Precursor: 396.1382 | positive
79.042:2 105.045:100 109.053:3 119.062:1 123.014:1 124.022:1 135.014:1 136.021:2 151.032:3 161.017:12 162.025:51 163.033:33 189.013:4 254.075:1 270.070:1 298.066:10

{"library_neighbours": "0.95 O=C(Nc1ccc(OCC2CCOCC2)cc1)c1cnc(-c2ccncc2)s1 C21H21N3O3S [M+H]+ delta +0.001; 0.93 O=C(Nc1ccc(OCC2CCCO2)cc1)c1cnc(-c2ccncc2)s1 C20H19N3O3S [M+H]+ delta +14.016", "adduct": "[M+H]+", "candidate_formulas": "C21H21N3O3S (+1.4 ppm), C11H22FN9O2S2 (-3.2 ppm), C14H18FN9O2S (+5.3 ppm), C21H18FN3O4 (+7.1 ppm); 138 CHNOPSFCl formulas within 10 ppm", "formula": "C21H21N3O3S", "smiles": "O=C(Nc1ccc(OC2CCCCC2O)cc1)c1cnc(-c2ccncc2)s1", "instrument": "Bruker timsTOF Pro 2", "collision_energy": "60 eV", "ccs": "207.5"}
